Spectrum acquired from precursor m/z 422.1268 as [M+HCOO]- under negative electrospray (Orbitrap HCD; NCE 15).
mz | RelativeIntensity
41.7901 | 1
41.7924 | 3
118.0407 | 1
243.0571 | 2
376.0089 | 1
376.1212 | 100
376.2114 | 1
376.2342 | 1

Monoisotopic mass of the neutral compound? 377.1288. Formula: C20H16FN5O2. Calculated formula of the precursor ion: C21H17FN5O4-. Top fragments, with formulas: 376.1212 C20H15FN5O2-. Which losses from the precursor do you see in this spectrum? CH2O2 (formic acid from the adduct) to 376.1212. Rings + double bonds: 15. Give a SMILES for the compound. c1(F)cc(CNC(=O)Cn2nnc3ccccc32)ccc1Oc1cccnc1.
